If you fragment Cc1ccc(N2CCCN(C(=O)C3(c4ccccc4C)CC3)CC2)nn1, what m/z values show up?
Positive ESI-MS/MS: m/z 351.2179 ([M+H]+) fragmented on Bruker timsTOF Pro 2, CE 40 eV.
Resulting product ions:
+++ (> 30 %):
131.0860
++ (5–30 %):
91.0545; 129.0703
+ (≤ 5 %):
116.0622; 351.2183
